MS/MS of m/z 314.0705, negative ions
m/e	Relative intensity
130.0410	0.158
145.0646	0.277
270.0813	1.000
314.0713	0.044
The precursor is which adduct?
[M-H]-
Monoisotopic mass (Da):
315.0775
Formula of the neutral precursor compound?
C16H14ClN3O2
Molecular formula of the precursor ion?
C16H13ClN3O2-
Which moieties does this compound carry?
carboxylic acid, benzene ring, pyridine, pyrazole, aryl chloride
Structure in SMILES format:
Cc1cc(C(=O)O)c2c(C)nn(Cc3ccccc3Cl)c2n1
Compound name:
1-[(2-chlorophenyl)methyl]-3,6-dimethyl-1H-pyrazolo[3,4-b]pyridine-4-carboxylic acid
Instrument:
Bruker timsTOF Pro 2
Energy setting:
stepped 20/40/60 eV
Collision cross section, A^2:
179.7
